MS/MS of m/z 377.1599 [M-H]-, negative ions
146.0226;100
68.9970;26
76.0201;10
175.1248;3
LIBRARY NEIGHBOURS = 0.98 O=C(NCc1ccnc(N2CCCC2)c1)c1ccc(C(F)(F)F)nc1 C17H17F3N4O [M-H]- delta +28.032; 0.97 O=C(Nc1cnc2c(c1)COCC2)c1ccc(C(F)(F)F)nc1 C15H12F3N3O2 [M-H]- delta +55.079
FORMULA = C19H21F3N4O
RDBE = 10
SMILES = C(=O)(NCc1ccc(N2CCCCCC2)nc1)c1ccc(C(F)(F)F)nc1
NAME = N-{[6-(azepan-1-yl)pyridin-3-yl]methyl}-6-(trifluoromethyl)pyridine-3-carboxamide
INSTRUMENT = Bruker timsTOF Pro 2
COLLISION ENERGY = 60 eV
CCS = 198.6
